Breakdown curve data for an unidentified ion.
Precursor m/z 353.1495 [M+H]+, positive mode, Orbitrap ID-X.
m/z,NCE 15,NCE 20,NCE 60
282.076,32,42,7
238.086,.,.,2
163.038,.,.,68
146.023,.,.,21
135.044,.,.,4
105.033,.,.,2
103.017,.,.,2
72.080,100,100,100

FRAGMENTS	282.076 C16H12NO4+; 163.038 C9H7O3+; 146.023 C8H4NO2+; 72.080 C4H10N+
FORMULA	C20H20N2O4
SMILES	COC(=O)c1ccc(C(=O)Nc2ccccc2C(=O)N2CCCC2)cc1
